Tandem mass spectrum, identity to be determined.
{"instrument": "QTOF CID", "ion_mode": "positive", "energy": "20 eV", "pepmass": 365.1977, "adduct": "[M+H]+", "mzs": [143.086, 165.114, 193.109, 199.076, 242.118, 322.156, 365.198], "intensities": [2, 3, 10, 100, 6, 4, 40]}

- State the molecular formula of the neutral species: C21H24N4O2
- Structure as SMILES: CCc1ccc(-c2ccc(C(=O)N3CCN(c4cnn(C)c4)CC3)o2)cc1
